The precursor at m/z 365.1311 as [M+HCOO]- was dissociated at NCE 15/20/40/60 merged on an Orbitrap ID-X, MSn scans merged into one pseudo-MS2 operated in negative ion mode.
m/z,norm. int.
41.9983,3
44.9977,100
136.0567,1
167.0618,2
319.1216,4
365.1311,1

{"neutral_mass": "320.1336", "formula": "C17H18F2N2O2", "groups": "methoxy; urea; benzene ring; aryl fluoride", "smiles": "COC(CNC(=O)NCc1ccc(F)cc1)c1cccc(F)c1"}
